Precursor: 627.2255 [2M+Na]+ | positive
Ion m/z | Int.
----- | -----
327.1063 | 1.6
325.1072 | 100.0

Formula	C15H15FN4O2
Rdbe	10
Instrument	Bruker timsTOF Pro 2
Collision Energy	40 eV
Ccs	226.4
